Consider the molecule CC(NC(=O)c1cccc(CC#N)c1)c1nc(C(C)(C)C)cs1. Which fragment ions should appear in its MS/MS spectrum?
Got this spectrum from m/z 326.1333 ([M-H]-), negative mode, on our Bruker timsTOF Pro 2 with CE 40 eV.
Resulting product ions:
<pre>
116.0506 0.047 (C8H6N-)
124.0225 0.089 (C6H6NS-)
125.0307 0.578 (C6H7NS-)
140.0542 1.000 (C7H10NS-)
185.0723 0.021 (C11H9N2O-)
</pre>
Ion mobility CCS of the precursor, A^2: 191.3
